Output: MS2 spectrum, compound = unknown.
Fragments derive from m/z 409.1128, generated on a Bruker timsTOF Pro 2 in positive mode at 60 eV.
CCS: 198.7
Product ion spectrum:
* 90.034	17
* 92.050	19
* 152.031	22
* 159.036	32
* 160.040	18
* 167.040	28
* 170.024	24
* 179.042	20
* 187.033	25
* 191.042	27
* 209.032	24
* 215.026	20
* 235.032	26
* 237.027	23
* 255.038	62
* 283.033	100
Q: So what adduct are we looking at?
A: [M+H]+
Q: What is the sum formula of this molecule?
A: C18H15F3N4O4
Q: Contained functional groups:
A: ester, amide, benzene ring, pyrazole, trifluoromethyl
Q: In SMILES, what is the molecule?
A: CCOC(=O)c1cnn(-c2ccc(C(=O)NCc3ccon3)cc2)c1C(F)(F)F
